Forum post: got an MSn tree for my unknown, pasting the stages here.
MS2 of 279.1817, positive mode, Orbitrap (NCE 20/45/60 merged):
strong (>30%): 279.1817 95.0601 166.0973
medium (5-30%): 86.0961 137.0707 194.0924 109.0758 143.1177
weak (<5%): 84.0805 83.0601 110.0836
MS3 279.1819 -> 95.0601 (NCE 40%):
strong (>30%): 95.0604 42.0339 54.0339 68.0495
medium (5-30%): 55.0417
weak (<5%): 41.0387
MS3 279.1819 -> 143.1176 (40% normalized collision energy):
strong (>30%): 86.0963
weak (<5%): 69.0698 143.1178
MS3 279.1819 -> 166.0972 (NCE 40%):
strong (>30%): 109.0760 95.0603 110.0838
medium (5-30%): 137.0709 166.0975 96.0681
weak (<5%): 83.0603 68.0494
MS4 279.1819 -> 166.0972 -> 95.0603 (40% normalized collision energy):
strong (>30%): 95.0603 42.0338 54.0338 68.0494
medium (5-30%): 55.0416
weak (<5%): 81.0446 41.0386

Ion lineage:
C14H23N4O2+ -(C9H16N2O2)-> C5H7N2+
C14H23N4O2+ -(C7H8N2O)-> C7H15N2O+
C14H23N4O2+ -(C6H11NO)-> C8H12N3O+ -(C3H5NO)-> C5H7N2+
Question: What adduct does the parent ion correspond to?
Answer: [M+H]+
Question: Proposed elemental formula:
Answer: C14H22N4O2
Question: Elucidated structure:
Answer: Cn1cncc1CCC(=O)NCC(=O)N1CCCCC1
